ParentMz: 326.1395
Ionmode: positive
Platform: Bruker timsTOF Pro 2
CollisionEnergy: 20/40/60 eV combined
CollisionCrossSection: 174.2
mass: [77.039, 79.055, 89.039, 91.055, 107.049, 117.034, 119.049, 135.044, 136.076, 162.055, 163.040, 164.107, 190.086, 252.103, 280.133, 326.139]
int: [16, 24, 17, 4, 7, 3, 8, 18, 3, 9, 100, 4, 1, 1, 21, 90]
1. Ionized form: [M+H]+
2. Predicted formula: C19H19NO4
3. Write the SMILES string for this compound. c1cc(OC)cc2c1CCCN2C(=O)c1cccc(CC(=O)O)c1
